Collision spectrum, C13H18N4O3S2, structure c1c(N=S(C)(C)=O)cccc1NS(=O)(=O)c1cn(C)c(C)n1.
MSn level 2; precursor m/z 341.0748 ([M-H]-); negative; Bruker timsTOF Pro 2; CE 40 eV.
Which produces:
strong (>30%): 311.0285
medium (5-30%): 184.0783 263.0610
weak (<5%): 152.0051 159.0231 197.0834 199.0989 232.0426 247.0666 248.0371
CCS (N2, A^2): 179.5
